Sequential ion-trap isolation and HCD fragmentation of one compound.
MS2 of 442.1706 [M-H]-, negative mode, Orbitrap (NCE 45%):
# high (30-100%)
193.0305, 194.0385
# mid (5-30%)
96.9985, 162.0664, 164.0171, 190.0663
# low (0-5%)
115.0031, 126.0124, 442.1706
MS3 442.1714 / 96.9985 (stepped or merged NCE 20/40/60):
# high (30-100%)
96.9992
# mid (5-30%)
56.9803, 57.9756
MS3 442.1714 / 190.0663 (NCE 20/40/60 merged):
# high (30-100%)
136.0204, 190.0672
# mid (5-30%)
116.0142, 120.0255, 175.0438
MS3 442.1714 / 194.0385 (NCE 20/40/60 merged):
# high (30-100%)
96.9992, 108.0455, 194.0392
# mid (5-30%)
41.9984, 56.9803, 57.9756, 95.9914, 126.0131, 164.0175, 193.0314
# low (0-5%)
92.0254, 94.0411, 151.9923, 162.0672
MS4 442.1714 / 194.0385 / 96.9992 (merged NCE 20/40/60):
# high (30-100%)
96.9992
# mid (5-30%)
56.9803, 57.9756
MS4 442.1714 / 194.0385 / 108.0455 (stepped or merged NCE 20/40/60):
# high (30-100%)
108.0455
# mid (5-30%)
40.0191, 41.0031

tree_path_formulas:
C22H25FN5O2S-, minus C18H22FN4O2 gives C4H3NS-
C22H25FN5O2S-, minus C14H17FN2O gives C8H8N3OS-, minus C4H5N2O gives C4H3NS-
C22H25FN5O2S-, minus C14H17FN2O gives C8H8N3OS-, minus C2H2N2S gives C6H6NO-
FORMULA: C22H26FN5O2S
SMILES: N1(c2ccccc2F)CCN(C(=O)CCCSc2ccc(NC(=O)C3CC3)nn2)CC1
